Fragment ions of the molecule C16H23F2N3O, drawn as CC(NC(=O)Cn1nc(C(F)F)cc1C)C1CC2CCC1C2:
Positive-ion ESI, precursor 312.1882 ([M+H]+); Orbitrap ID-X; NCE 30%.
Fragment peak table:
67.0540;24.4 = C5H7+
81.0696;100.0 = C6H9+
123.1166;54.7 = C9H15+
145.0570;12.1 = C6H7F2N2+
190.0785;51.9 = C7H10F2N3O+
216.1496;4.1 = C13H18N3+
312.1881;6.6 = C16H24F2N3O+
